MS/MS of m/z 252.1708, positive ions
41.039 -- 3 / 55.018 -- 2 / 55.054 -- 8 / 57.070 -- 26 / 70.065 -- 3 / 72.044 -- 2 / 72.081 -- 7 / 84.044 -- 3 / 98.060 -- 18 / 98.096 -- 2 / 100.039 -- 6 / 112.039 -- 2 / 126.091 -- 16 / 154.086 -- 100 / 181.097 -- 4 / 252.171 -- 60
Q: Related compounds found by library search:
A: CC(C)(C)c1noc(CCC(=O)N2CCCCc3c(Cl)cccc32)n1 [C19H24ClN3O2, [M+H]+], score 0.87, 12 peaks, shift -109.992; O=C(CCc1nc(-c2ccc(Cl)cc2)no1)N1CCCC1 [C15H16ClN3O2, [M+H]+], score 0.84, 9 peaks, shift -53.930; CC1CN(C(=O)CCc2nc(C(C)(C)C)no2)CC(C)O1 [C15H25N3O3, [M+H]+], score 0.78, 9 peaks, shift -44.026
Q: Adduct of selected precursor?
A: [M+H]+
Q: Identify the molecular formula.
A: C13H21N3O2
Q: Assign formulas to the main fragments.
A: 126.091 C7H12NO+; 98.060 C5H8NO+; 72.081 C4H10N+; 57.070 C4H9+; 55.054 C4H7+
Q: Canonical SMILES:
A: CC(C)(C)c1noc(CCC(=O)N2CCCC2)n1
Q: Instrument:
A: Orbitrap ID-X
Q: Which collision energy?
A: merged NCE 20/30/60
